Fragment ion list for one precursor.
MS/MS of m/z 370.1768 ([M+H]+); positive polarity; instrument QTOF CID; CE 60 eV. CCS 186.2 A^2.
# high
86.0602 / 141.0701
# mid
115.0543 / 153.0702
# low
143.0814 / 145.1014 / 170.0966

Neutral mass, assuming [M+H]+: 370.1768 - 1.0073 = 369.1695 Da.
66 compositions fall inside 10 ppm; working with C20H23N3O4 (+1.8 ppm; RDBE 11).
Working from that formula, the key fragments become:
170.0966 C12H12N+, loss of C8H12N2O4
153.0702 C12H9+, loss of C8H15N3O4
141.0701 C11H9+, loss of C9H15N3O4
86.0602 C4H8NO+, loss of C16H16N2O3
Give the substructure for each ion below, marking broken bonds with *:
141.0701 *Cc1cccc2ccccc12
This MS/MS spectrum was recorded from CNC(=O)C1COCCN1C(=O)CNC(=O)Cc1cccc2ccccc12, which has the formula C20H23N3O4.
